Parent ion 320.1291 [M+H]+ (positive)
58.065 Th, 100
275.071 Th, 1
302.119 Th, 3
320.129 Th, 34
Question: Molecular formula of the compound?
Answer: C15H20F3NOS
Question: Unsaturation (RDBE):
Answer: 5
Question: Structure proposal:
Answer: CN(C)CC1CSCCC1(O)c1ccc(C(F)(F)F)cc1
Question: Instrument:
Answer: Orbitrap ID-X
Question: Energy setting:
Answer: 20% (normalized)
